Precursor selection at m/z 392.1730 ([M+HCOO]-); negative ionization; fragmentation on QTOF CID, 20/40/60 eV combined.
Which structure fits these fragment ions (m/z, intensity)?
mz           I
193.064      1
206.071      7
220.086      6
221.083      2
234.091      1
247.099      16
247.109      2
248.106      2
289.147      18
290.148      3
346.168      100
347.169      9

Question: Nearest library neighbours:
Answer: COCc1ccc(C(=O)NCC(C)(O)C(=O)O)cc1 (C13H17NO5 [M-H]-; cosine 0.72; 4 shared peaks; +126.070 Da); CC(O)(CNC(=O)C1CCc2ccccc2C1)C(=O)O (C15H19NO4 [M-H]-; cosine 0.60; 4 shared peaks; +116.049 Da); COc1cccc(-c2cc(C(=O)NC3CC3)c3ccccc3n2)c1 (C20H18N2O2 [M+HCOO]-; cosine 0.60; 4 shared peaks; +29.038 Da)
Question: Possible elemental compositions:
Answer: C20H21N5O (+0.5 ppm), C11H27ClFN5O4 (+3.6 ppm), C15H21F4N5 (+4.3 ppm); 40 CHNOPSFCl formulas within 10 ppm
Question: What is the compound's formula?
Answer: C20H21N5O
Question: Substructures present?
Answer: amide, nitrile, benzene ring, pyridine, piperidine, imidazole
Question: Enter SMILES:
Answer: CNC(=O)C1CCCN(c2cc(C)c(C#N)c3nc4ccccc4n23)C1
